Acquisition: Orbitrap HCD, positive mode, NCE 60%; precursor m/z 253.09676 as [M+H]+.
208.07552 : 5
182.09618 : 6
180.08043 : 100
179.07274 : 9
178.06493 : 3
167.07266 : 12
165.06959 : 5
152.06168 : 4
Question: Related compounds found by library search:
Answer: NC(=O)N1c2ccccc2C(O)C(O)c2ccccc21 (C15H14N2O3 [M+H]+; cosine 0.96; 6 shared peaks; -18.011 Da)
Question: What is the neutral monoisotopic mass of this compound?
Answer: 252.0899
Question: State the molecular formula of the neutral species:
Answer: C15H12N2O2
Question: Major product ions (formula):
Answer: 208.07552 C14H10NO+, 182.09618 C13H12N+, 180.08043 C13H10N+, 179.07274 C13H9N+, 178.06493 C13H8N+, 167.07266 C12H9N+, 165.06959 C13H9+, 152.06168 C12H8+
Question: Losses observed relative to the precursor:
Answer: CH3NO (formamide (or NH3 + CO)) to 208.07552
Question: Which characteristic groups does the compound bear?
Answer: ketone, urea, benzene ring
Question: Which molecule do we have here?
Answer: Oxcarbazepine
Question: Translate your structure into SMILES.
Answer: N1(C(N)=O)c2ccccc2CC(=O)c2ccccc21
